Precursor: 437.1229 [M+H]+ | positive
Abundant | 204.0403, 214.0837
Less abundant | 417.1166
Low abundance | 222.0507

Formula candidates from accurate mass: C24H20O8 (-0.4 ppm), C20H16F4N4O3 (-0.5 ppm), C15H22FN4O8P (-0.7 ppm), C19H29ClO5S2 (+2.6 ppm), C21H12N10O2 (+2.6 ppm); 137 CHNOPSFCl formulas within 5 ppm. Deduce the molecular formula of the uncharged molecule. C20H16F4N4O3. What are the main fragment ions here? 417.1166 C20H16F3N4O3+, 214.0837 C11H11F3N+, 204.0403 C9H6N3O3+. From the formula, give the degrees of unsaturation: 13. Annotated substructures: amide; benzene ring; pyridine; pyrrolidine; pyrimidine; trifluoromethyl. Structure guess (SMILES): Cc1cc(C(=O)N2CCC(F)(c3cccc(C(F)(F)F)c3)C2)nc2[nH]c(=O)[nH]c(=O)c12. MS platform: Orbitrap ID-X. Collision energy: 20% (normalized).
